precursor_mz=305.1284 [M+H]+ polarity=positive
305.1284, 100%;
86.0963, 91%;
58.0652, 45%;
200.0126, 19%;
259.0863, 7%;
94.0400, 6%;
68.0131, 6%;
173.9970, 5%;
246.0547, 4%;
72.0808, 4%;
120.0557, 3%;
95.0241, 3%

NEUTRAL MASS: 304.1205
CANDIDATE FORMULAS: C11H20N4O4S (+2.0 ppm), C9H22F2N4OS2 (+2.7 ppm), C16H17FN2O3 (-3.9 ppm); 22 CHNOPSFCl formulas within 5 ppm
FORMULA: C11H20N4O4S
FRAGMENTS: 259.0863 C9H15N4O3S+, 246.0547 C8H12N3O4S+, 200.0126 C6H6N3O3S+, 173.9970 C4H4N3O3S+, 86.0963 C5H12N+, 72.0808 C4H10N+, 58.0652 C3H8N+
SMILES: CCOC(=O)c1cn[nH]c1S(=O)(=O)NCCN(C)CC
INSTRUMENT: Orbitrap ID-X
COLLISION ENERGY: NCE 20/30/60 merged
